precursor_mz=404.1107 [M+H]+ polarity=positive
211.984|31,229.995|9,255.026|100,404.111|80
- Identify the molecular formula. C19H21N3O3S2
- Annotated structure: CCc1ccccc1NC(=O)CN(C)S(=O)(=O)c1ccc2nc(C)sc2c1
- Instrument: Bruker timsTOF Pro 2
- Which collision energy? 20 eV
- Collision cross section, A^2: 197.3
